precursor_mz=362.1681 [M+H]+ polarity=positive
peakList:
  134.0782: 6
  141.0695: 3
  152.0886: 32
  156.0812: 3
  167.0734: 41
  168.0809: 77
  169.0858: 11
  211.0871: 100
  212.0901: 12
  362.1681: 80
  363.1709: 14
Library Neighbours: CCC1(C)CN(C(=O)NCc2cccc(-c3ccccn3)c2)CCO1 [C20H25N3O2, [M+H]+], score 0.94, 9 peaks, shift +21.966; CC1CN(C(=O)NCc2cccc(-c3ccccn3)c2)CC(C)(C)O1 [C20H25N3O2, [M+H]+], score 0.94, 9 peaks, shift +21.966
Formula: C19H21F2N3O2
Groups: urea, benzene ring, pyridine, morpholine
Smiles: CC1(C(F)F)CN(C(=O)NCc2cccc(-c3ccccn3)c2)CCO1
Instrument: Bruker timsTOF Pro 2
Collision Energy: stepped 20/40/60 eV
Ccs: 176.1
